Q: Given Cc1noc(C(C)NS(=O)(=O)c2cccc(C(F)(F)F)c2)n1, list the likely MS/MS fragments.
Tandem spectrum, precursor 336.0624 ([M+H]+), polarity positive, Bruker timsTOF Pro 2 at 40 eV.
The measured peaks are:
mass=85.0402, intensity=8, ann=C3H5N2O+; mass=145.0263, intensity=100, ann=C7H4F3+; mass=163.0370, intensity=5; mass=173.0324, intensity=35; mass=208.9885, intensity=20, ann=C7H4F3O2S+; mass=252.0304, intensity=3, ann=C9H9F3NO2S+
